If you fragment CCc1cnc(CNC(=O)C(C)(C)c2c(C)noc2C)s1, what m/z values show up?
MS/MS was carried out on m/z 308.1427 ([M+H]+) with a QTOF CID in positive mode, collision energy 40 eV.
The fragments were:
79.0550|38, 80.0506|42 C5H6N+, 81.0578|35 C5H7N+, 81.0709|40, 95.0738|22 C6H9N+, 96.0816|1000 C6H10N+, 99.0270|137, 110.0972|23 C7H12N+, 126.0378|347 C6H8NS+, 138.0919|851 C8H12NO+
